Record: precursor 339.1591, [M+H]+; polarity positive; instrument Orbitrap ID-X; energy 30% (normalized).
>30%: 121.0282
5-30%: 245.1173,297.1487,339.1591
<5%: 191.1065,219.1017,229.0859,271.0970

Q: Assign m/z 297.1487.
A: C19H21O3+
Q: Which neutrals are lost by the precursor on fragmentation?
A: C5H8 (isoprene (C5H8)) to 271.0970
Q: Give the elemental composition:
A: C21H22O4
Q: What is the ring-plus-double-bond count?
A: 11
Q: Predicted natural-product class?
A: Shikimates and Phenylpropanoids; Flavonoids
Q: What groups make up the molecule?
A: ketone, phenol, methoxy, benzene ring
Q: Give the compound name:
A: Licochalcone E
Q: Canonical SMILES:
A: c1cc(C(=O)C=Cc2cc(C(C)C(=C)C)c(O)cc2OC)ccc1O
